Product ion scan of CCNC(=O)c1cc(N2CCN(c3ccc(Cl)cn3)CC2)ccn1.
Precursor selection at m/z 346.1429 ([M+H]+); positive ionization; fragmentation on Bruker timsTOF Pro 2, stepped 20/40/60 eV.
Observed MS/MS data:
│ m/z │ RA │ assignment │
│ 111.995 │ 0.115 │ C5H3ClN+ │
│ 141.022 │ 0.190 │ C6H6ClN2+ │
│ 145.077 │ 0.150 │ C9H9N2+ │
│ 146.074 │ 0.113 │  │
│ 155.038 │ 0.155 │ C7H8ClN2+ │
│ 181.054 │ 0.235 │ C9H10ClN2+ │
│ 273.090 │ 0.227 │ C14H14ClN4+ │
│ 346.144 │ 1.000 │ C17H21ClN5O+ │
CCS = 189.1
